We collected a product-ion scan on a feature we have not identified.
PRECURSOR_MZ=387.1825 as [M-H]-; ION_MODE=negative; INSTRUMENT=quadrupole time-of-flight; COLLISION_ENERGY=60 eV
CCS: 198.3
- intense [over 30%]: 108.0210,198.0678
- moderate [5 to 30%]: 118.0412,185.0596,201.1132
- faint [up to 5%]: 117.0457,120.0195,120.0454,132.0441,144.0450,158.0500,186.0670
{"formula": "C23H24N4O2", "smiles": "O=C(Nc1cnn(CC2CCCCN2C(=O)c2ccccc2)c1)c1ccccc1"}
